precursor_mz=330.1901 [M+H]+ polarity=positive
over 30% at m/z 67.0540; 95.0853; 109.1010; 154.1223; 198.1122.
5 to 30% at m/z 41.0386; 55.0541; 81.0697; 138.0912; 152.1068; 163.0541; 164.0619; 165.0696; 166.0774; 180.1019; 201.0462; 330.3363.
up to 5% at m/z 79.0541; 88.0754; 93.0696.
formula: C16H27NO6
class: Carboxylic acids and derivatives / Amino acids, peptides, and analogues
smiles: CC(OC(=O)NCC1(CC(=O)O)CCCCC1)OC(=O)C(C)C
name: Gabapentin enacarbil
instrument: Orbitrap ID-X, MSn scans merged into one pseudo-MS2
collision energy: merged NCE 20/40/45/60
